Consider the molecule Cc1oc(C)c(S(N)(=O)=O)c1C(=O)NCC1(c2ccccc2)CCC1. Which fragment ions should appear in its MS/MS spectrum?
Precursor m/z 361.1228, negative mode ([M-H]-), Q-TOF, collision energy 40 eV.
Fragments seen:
strong (>30%): 79.9818 [H2NO2S-]
medium (5-30%): 61.9713 [NOS-] 93.0350 [C6H5O-] 110.0616 [C6H8NO-] 174.0231 [C6H8NO3S-] 333.0913 [C16H17N2O4S-] 361.1228 [C18H21N2O4S-]
weak (<5%): 63.9632 [O2S-] 78.9739 [HNO2S-] 252.1036 [C16H14NO2-] 282.1374
